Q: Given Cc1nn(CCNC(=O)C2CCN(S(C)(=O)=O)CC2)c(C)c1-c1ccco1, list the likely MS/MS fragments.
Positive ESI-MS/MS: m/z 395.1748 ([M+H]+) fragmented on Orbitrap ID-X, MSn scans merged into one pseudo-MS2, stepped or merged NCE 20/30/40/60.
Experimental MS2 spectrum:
| m/z | rel. int. |
|---|---|
| 56.0494 | 2 |
| 68.0493 | 3 |
| 82.0650 | 3 |
| 83.0728 | 9 |
| 84.0806 | 5 |
| 85.0521 | 4 |
| 94.0650 | 4 |
| 98.0600 | 17 |
| 109.0759 | 12 |
| 110.0837 | 6 |
| 111.0915 | 3 |
| 112.0756 | 15 |
| 153.1021 | 3 |
| 154.1099 | 5 |
| 162.0582 | 3 |
| 163.0865 | 5 |
| 189.0691 | 9 |
| 189.1021 | 3 |
| 233.0955 | 100 |
| 395.1745 | 31 |
